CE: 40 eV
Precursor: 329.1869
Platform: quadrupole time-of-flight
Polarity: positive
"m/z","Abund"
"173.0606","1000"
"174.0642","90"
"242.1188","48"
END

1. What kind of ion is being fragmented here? [M+H]+
2. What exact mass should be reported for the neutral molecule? 328.1787
3. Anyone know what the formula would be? C19H24N2O3
4. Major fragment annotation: 242.1188 C15H16NO2+, 173.0606 C11H9O2+
5. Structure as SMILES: CCc1ccc2occ(C(=O)N3CCC(N4CCC(O)C4)C3)c2c1
6. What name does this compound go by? 1'-(5-ethyl-1-benzofuran-3-carbonyl)-[1,3'-bipyrrolidin]-3-ol
